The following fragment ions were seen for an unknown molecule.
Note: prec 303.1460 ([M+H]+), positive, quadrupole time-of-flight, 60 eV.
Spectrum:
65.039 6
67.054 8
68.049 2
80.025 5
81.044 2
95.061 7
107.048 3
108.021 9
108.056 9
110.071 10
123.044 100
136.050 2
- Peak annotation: 123.044 C7H7O2+, 110.071 C5H8N3+, 108.021 C4H2N3O+
- Formula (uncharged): C15H18N4O3
- Unsaturation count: 9
- Elucidated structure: CCc1ccc(C(=O)NC2CCN(c3cnn(C)c3)C2=O)o1
- Title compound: 5-ethyl-N-[1-(1-methyl-1H-pyrazol-4-yl)-2-oxopyrrolidin-3-yl]furan-2-carboxamide
